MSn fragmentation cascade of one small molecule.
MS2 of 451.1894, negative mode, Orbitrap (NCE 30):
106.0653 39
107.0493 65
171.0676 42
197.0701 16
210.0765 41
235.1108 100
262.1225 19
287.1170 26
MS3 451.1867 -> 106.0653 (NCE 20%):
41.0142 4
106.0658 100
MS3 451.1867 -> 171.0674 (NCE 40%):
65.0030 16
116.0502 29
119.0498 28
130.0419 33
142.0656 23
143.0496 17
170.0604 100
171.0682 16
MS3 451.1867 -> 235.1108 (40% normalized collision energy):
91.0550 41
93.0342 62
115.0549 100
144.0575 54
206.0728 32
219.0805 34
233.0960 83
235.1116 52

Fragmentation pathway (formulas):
C26H23N6O2- -(C19H15N5O2)-> C7H8N-
C26H23N6O2- -(C17H16N2O2)-> C9H7N4-
Adduct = [M-H]-
Formula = C26H24N6O2
Smiles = c1ccccc1COc1ccccc1C1C(C(=O)Nc2ccccc2C)=C(C)Nc2nnnn21
Name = 7-[2-(benzyloxy)phenyl]-5-methyl-N-(2-methylphenyl)-4,7-dihydrotetraazolo[1,5-a]pyrimidine-6-carboxamide
